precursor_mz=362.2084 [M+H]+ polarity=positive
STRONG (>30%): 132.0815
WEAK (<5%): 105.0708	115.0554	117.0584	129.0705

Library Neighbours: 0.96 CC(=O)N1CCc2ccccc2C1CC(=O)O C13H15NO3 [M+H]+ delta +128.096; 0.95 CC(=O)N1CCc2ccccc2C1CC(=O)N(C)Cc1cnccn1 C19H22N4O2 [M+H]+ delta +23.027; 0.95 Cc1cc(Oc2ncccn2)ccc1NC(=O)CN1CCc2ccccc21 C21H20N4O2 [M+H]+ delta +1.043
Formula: C19H27N3O4
Precursor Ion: C19H28N3O4+
Smiles: C(C)(=O)N1CCc2ccccc2C1CC(=O)N(CCN(C)C)CC(=O)O
Instrument: Bruker timsTOF Pro 2
Collision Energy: 60 eV
Ccs: 179.5
